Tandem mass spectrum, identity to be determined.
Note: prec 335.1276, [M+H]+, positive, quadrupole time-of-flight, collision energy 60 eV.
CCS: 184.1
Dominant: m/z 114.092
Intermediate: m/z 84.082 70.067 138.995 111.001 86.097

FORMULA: C16H19ClN4O2
SMILES: O=C(Nc1cnn(CCN2CCOCC2)c1)c1ccccc1Cl
